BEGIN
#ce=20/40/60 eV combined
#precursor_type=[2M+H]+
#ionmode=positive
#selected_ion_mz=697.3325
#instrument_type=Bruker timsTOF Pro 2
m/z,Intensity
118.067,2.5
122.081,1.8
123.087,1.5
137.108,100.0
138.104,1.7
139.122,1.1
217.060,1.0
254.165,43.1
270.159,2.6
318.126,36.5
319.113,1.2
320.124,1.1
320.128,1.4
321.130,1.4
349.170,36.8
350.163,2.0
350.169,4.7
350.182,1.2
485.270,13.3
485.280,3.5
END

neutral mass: 348.1620
formula: C17H24N4O2S
groups: aniline nitrogen; sulfonamide; benzene ring; pyrazole
smiles: CNS(=O)(=O)c1ccc2c(c1)CCN2Cc1c[nH]nc1C(C)(C)C
name: 1-[(3-tert-butyl-1H-pyrazol-4-yl)methyl]-N-methyl-2,3-dihydro-1H-indole-5-sulfonamide
